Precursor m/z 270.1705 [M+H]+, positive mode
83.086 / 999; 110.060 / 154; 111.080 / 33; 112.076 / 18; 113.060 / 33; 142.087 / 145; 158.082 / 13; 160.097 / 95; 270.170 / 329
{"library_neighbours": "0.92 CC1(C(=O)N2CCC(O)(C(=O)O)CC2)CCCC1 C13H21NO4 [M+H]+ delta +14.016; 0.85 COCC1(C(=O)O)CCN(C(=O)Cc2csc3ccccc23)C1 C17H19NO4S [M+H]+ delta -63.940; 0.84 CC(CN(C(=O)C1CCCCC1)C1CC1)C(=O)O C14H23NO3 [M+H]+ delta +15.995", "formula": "C14H23NO4", "fragments": "160.097 C7H14NO3+, 142.087 C7H12NO2+, 111.080 C7H11O+, 110.060 C6H8NO+, 83.086 C6H11+", "rdbe": "4", "smiles": "COCC1(C(=O)O)CCN(C(=O)C2(C)CCCC2)C1", "name": "3-(methoxymethyl)-1-(1-methylcyclopentanecarbonyl)pyrrolidine-3-carboxylic acid", "instrument": "Bruker timsTOF Pro 2", "collision_energy": "20 eV", "ccs": "161.0"}
